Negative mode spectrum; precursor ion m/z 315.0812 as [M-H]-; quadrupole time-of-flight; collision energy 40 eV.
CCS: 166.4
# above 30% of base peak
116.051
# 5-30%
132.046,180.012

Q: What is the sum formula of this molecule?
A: C16H16N2O3S
Q: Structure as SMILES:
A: Cc1cc(C#N)ccc1S(=O)(=O)NC(CO)c1ccccc1
